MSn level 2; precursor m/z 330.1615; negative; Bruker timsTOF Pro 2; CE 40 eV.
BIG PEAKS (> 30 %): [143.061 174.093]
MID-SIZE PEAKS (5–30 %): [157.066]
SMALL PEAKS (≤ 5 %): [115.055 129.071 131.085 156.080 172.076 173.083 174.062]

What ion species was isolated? [M-H]-
Assigned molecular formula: C21H21N3O
What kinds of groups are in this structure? amide; benzene ring; imidazole
SMILES: c1ccccc1-c1cnc(CNC(=O)C2CC2c2ccccc2C)[nH]1
